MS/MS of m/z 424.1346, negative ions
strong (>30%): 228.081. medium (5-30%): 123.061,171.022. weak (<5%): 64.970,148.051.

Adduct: [M+HCOO]-
Formula: C18H22FN3O3S
Smiles: Cc1ccc(F)c(CC(=O)N2CCCS(=O)(=O)CC2c2cnn(C)c2)c1
Instrument: Bruker timsTOF Pro 2
Collision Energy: 40 eV
Ccs: 194.8
